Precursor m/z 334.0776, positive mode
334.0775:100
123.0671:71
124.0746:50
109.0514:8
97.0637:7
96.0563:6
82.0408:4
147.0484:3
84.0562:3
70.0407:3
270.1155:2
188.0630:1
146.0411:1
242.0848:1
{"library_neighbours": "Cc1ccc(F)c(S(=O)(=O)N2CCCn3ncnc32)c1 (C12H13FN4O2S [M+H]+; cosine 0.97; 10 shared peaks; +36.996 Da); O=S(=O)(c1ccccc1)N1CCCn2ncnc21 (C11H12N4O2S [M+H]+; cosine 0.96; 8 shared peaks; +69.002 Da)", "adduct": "[M+H]+", "formula": "C14H12FN5O2S", "fragments": "109.0514 C4H5N4+", "smiles": "c12ccc(F)cc1cc(S(=O)(=O)N1CCCn3ncnc31)cn2", "instrument": "Bruker timsTOF Pro 2", "collision_energy": "stepped 20/40/60 eV", "ccs": "171.4"}
